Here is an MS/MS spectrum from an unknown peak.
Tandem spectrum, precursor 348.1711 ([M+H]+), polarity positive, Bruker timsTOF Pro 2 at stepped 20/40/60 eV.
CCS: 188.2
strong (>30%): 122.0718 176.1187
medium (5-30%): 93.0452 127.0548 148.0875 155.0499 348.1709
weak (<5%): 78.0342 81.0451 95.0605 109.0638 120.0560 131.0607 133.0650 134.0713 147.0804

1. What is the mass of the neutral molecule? 347.1634
2. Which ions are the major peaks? 176.1187 C10H14N3+, 148.0875 C8H10N3+, 127.0548 C10H7+, 122.0718 C6H8N3+, 93.0452 C5H5N2+
3. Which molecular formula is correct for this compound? C21H21N3O2
4. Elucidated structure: O=C(Nc1cccnc1N1CCC(O)CC1)c1ccc2ccccc2c1
